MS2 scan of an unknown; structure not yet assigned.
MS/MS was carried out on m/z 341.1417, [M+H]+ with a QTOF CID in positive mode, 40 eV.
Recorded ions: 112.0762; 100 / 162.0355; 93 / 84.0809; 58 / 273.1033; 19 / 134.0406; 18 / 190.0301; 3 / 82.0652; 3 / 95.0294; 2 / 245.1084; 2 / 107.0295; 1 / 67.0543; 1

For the [M+H]+ case the neutral comes to 341.1417 - 1.0073 = 340.1344 Da.
Accurate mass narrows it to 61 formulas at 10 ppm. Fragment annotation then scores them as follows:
C11H17FN10S +0.5 ppm, 100%
C18H17FN4O2 +2.6 ppm, 100%
C10H16N10O4 -3.5 ppm, 99%
C13H18ClFN8 +5.1 ppm, 100%
C11H14F2N10O +7.1 ppm, 100%
The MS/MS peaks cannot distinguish C18H17FN4O2 from C11H17FN10S. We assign C18H17FN4O2 (+2.6 ppm error, RDBE 12).
Annotated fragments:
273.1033 C15H14FN2O2+, loss of C3H4N2
190.0301 C10H5FNO2+, loss of C8H13N3
162.0355 C9H5FNO+, loss of C9H13N3O
134.0406 C8H5FN+, loss of C10H13N3O2
112.0762 C6H10NO+, loss of C12H8FN3O
84.0809 C5H10N+, loss of C13H8FN3O2
82.0652 C5H8N+, loss of C13H10FN3O2
Rough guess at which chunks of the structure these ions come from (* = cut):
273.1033 *CC1CCCN1C(=O)c1cc(-c2cccc(F)c2)no1
190.0301 *C(=O)c1cc(-c2cccc(F)c2)no1
162.0355 *c1cc(-c2cccc(F)c2)no1
112.0762 *CC1CCCN1C(*)=O
The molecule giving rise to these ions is O=C(c1cc(-c2cccc(F)c2)no1)N1CCCC1Cn1cccn1 (C18H17FN4O2).
